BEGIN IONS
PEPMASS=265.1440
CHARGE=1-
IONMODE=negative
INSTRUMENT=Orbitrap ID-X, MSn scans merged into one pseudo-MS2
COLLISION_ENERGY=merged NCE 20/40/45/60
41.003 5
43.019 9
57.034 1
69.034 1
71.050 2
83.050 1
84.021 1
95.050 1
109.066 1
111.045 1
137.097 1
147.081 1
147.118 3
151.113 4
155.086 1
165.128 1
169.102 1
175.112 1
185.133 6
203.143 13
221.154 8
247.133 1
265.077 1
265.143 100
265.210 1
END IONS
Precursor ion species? [M-H]-. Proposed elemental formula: C15H22O4. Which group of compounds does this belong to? Organoheterocyclic compounds / Oxanes. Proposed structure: C=C(C(=O)O)C1CC2(C)C(O)CCC23OC1CC3C.
